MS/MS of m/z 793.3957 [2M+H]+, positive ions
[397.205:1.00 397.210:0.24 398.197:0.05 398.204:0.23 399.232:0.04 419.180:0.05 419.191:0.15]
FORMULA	C22H25FN4O2
INSTRUMENT	Bruker timsTOF Pro 2
COLLISION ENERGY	20 eV
CCS	273.1
